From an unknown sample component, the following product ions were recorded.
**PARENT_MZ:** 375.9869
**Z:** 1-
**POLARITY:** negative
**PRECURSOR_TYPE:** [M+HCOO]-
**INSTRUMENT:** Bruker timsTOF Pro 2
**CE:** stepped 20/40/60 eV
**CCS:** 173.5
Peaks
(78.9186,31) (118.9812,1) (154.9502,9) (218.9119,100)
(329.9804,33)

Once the [M+HCOO]- adduct is accounted for, M = 375.9869 - 44.9982 = 330.9887 Da.
Allowing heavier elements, C12H14BrNO3S fits at +2.8 ppm (RDBE 6).
Fragment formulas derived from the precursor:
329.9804 C12H13BrNO3S-, loss of formic acid from the adduct (CH2O2)
218.9119 C6H4BrO2S-, loss of C7H11NO3
154.9502 C6H4Br-, loss of C7H11NO5S
78.9186 Br-, loss of C13H15NO5S; bromide
Explained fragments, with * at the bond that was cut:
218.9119 *S(=O)(=O)c1cccc(Br)c1
154.9502 *c1cccc(Br)c1
Formula C12H14BrNO3S - structure O=C(CCS(=O)(=O)c1cccc(Br)c1)NC1CC1.
